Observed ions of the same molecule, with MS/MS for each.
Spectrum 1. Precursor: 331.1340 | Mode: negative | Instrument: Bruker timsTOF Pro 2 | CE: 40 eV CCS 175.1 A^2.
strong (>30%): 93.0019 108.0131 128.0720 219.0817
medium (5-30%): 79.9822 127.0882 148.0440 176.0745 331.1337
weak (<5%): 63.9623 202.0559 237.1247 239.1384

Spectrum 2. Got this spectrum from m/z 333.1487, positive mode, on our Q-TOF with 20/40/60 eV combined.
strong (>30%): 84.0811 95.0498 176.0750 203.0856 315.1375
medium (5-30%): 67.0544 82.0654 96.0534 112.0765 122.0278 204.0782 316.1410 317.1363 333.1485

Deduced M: 332.1413 from 331.1340 as [M-H]-, 332.1414 from 333.1487 as [M+H]+.
formula	C14H24N2O5S
fragments	from the [M-H]- precursor, 219.0817 C8H15N2O3S-, 128.0720 C6H10NO2-, 127.0882 C6H11N2O-, 108.0131 C2H6NO2S-, 93.0019 C2H5O2S-
smiles	C1(C(=O)NC2CCCC2C(=O)O)CCN(S(=O)(=O)CC)CC1
name	rac-(1R,2S)-2-[1-(ethanesulfonyl)piperidine-4-amido]cyclopentane-1-carboxylic acid
